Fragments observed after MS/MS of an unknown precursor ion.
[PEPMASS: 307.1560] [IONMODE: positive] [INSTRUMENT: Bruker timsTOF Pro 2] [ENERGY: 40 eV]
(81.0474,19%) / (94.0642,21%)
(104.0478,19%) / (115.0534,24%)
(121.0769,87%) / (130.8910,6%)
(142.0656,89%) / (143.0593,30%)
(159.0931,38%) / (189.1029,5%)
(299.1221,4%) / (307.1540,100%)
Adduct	[M+H]+
Formula	C18H18N4O
Smiles	O=C(NCc1ccc2ncccc2c1)C1CCn2cncc2C1
